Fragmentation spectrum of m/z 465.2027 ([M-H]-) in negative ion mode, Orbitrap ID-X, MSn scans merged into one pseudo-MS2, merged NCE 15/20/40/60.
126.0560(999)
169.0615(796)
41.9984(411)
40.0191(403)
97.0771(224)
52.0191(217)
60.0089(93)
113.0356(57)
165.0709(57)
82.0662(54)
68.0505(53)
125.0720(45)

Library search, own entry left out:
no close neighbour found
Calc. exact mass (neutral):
466.2104
Which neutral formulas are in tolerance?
C22H34F4N2S2 (0.0 ppm), C26H30N2O6 (-0.9 ppm), C28H35O2PS (+0.9 ppm), C21H31ClF4N4O (-4.9 ppm); 103 CHNOPSFCl formulas within 5 ppm
Top-ranked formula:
C26H30N2O6
Give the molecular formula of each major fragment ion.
169.0615 C7H9N2O3-; 165.0709 C13H9-; 126.0560 C6H8NO2-; 97.0771 C5H9N2-; 60.0089 CH2NO2-; 52.0191 C3H2N-; 41.9984 CNO-; 40.0191 C2H2N-
What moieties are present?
carboxylic acid, carbamate, benzene ring, piperidine
Enter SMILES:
CC(C)(C)OC(=O)NC1(C(=O)O)CCN(C(=O)OCC2c3ccccc3-c3ccccc32)CC1
